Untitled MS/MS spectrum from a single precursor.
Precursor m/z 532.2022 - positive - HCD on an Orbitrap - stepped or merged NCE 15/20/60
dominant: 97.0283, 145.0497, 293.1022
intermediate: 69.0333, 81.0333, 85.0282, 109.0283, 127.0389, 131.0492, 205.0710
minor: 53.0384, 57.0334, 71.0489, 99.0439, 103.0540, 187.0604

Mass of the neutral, [M+NH4]+ basis: 532.2022 - 18.0338 = 514.1684 Da
The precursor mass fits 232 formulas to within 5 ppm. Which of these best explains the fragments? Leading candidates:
C23H29F3N4O2S2 -0.1 ppm, 100%
C17H23FN10O8 -0.1 ppm, 100%
C23H30O13 -0.5 ppm, 100%
C19H26F4N4O8 -0.6 ppm, 100%
Parsimony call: C23H30O13 (-0.5 ppm, RDBE 9) beats C17H23FN10O8, which covers the fragments equally but needs more heteroatom kinds.
Working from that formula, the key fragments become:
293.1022 C15H17O6+, loss of C8H17NO7
145.0497 C6H9O4+, loss of C17H25NO9
131.0492 C9H7O+, loss of C14H27NO12
127.0389 C6H7O3+, loss of C17H27NO10
97.0283 C5H5O2+, loss of C18H29NO11
85.0282 C4H5O2+, loss of C19H29NO11
81.0333 C5H5O+, loss of C18H29NO12
Substructure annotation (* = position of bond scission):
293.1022 *C1(CO)OC(CO)C(OC(=O)C=Cc2ccccc2)C1O
131.0492 *C(=O)C=Cc1ccccc1
85.0282 *C(*)COC(C)=O
Class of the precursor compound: Cinnamic acid esters
Spectrum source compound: CC(=O)OCC1OC(OC2(CO)OC(CO)C(OC(=O)C=Cc3ccccc3)C2O)C(O)C(O)C1O, C23H30O13.
